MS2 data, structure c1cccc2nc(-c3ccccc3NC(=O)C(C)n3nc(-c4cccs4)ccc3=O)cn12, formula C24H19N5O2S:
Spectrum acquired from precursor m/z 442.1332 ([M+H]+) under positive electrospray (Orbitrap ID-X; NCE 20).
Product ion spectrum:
205.0428 | 28.8
210.1023 | 93.2
233.0379 | 100.0
442.1334 | 9.8
